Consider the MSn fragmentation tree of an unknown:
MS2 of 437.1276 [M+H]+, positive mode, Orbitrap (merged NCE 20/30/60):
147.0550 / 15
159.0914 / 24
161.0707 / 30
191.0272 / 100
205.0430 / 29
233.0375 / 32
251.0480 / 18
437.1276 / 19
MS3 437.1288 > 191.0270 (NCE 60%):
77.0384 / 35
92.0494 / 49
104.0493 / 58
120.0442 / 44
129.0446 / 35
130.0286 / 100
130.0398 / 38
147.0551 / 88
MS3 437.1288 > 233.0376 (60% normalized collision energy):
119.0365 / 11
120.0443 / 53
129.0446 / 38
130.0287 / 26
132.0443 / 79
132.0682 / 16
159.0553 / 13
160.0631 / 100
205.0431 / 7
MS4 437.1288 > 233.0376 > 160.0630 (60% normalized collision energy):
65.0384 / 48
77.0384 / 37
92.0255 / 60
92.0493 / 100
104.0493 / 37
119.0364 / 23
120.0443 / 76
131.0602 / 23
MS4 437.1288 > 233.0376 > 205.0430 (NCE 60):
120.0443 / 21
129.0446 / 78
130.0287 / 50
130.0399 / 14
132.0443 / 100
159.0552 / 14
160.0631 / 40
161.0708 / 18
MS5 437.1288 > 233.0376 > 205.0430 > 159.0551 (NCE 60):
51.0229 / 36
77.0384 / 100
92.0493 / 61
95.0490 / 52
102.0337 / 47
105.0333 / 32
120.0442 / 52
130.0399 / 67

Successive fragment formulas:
C22H21N4O4S+ -(C13H14N2O3)-> C9H7N2OS+
C22H21N4O4S+ -(C11H12N2O2)-> C11H9N2O2S+ -(CO)-> C10H9N2OS+ -(CH2S)-> C9H7N2O+
FORMULA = C22H20N4O4S
SMILES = O=C(CCSc1nc(=O)c2ccccc2[nH]1)NC(Cc1c[nH]c2ccccc12)C(=O)O
